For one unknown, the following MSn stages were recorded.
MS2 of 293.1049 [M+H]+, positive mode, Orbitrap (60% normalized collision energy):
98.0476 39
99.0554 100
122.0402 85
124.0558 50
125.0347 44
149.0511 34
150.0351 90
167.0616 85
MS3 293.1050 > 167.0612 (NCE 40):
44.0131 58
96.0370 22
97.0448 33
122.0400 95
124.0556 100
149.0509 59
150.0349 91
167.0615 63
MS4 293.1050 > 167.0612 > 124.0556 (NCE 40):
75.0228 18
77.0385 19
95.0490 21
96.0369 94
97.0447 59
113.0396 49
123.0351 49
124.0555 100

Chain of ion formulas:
C13H14FN4O3+ -(C5H6N2O2)-> C8H8FN2O+ -(CHNO)-> C7H7FN+
- Give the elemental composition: C13H13FN4O3
- Any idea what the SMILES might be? Cc1cc(NC(=O)CNc2ccc(F)c(C(N)=O)c2)no1
